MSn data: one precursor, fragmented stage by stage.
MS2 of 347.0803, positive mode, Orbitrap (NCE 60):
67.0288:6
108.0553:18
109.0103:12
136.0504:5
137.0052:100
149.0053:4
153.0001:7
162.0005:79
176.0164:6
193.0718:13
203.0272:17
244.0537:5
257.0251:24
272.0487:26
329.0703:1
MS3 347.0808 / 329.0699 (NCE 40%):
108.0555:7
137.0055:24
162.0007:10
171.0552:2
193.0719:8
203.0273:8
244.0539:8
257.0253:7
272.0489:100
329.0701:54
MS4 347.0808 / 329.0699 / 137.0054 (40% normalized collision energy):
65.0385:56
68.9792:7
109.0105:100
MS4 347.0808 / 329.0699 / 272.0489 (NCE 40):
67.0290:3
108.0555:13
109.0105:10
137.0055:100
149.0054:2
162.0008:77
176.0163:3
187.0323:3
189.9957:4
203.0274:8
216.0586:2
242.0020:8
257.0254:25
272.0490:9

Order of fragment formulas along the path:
C15H15N4O4S+, minus H2O gives C15H13N4O3S+, minus C8H8N4O2 gives C7H5OS+
C15H15N4O4S+, minus H2O gives C15H13N4O3S+, minus C2H3NO gives C13H10N3O2S+
1. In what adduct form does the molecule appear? [M+H]+
2. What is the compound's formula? C15H14N4O4S
3. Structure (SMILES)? Cn1c(=O)c2nc(Sc3ccccc3C(=O)O)n(C)c2n(C)c1=O
